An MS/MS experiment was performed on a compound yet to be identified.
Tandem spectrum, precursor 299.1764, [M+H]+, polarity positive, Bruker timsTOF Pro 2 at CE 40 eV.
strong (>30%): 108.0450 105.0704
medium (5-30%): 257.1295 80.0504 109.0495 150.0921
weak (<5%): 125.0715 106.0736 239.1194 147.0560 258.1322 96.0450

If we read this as [M+H]+, the neutral should be 299.1764 - 1.0073 = 298.1691 Da.
Tolerance 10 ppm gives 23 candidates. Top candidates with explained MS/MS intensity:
C15H23FN2O3 -0.5 ppm, 83%
C18H22N2O2 +3.3 ppm, 90%
C15H26N2O2S -8.0 ppm, 83%
C11H19FN8O +8.5 ppm, 85%
C18H22N2O2 accounts for the largest share of fragment intensity and is selected (+3.3 ppm, RDBE 9).
Assign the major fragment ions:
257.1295 C15H17N2O2+, loss of propene (C3H6)
150.0921 C9H12NO+, loss of C9H11NO
125.0715 C6H9N2O+, loss of C12H14O
108.0450 C6H6NO+, loss of C12H17NO
105.0704 C8H9+, loss of C10H14N2O2
80.0504 C5H6N+, loss of C13H17NO2
Which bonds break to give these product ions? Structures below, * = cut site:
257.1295 *Oc1ccc(CNC(=O)Cc2ccc(C)cc2)cn1
150.0921 *Cc1ccc(OC(C)C)nc1
125.0715 *NCc1ccc(O*)nc1
108.0450 *Cc1ccc(O*)nc1
The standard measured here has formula C18H22N2O2 and structure Cc1ccc(CC(=O)NCc2ccc(OC(C)C)nc2)cc1.
